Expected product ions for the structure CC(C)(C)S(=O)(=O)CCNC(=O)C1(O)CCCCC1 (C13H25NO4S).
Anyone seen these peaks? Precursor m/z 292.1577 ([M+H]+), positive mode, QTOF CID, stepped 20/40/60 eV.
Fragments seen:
{"peaks": [[218.0852, 999, "C9H16NO3S+"], [81.0701, 656, "C6H9+"], [274.1473, 631, "C13H24NO3S+"], [110.0278, 462, "C2H8NO2S+"], [109.0656, 407, "C7H9O+"], [92.0169, 363, "C2H6NOS+"], [166.0902, 278, "C6H16NO2S+"], [236.0947, 240, "C9H18NO4S+"], [79.0545, 192, "C6H7+"], [136.0073, 176, "C3H6NO3S+"], [200.0739, 170, "C9H14NO2S+"], [292.1579, 109, "C13H26NO4S+"]]}
CCS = 166.4
